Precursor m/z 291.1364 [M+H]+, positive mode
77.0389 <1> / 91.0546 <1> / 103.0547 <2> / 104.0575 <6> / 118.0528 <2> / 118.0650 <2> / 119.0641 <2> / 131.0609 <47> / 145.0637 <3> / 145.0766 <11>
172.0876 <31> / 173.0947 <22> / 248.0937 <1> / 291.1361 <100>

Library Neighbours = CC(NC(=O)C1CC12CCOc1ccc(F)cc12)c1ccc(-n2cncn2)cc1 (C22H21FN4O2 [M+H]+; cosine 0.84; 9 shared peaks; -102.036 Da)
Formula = C16H14N6
Fragments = 173.0947 C10H11N3+, 172.0876 C10H10N3+, 131.0609 C8H7N2+
Smiles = CC(Nc1ncccc1C#N)c1ccc(-n2cncn2)cc1
Instrument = Bruker timsTOF Pro 2
Collision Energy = 20/40/60 eV combined
Ccs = 181.4
